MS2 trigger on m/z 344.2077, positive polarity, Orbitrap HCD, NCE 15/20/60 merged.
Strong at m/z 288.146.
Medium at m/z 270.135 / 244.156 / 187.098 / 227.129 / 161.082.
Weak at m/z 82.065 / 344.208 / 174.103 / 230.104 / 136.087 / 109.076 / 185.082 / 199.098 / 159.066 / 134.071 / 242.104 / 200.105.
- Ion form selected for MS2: [M+H]+
- Which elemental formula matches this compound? C18H25N5O2
- Which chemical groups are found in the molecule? carbamate, piperidine
- What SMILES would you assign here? CC(C)(C)OC(=O)N1CCC(c2nnc3ccc(C4CC4)nn23)CC1
